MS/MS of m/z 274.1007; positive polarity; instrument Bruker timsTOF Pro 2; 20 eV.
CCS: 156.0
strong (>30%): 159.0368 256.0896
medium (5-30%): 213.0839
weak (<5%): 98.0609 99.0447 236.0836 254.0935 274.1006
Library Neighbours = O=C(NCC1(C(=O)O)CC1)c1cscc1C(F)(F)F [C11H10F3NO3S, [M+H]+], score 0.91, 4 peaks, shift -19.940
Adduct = [M+H]+
Candidate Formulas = C11H13F2N3O3 (+3.4 ppm), C9H15F4N3S (+4.2 ppm), C9H10F3N7 (-5.7 ppm), C6H14ClF2N7O (+6.5 ppm), C13H20ClNOS (-7.3 ppm); 27 CHNOPSFCl formulas within 10 ppm
Formula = C11H13F2N3O3
Precursor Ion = C11H14F2N3O3+
Fragments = 256.0896 C11H12F2N3O2+; 213.0839 C10H11F2N2O+; 159.0368 C6H5F2N2O+
Neutral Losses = H2O (water) to 256.0896
Rdbe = 6
Smiles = Cn1ncc(C(=O)NCC2(C(=O)O)CC2)c1C(F)F
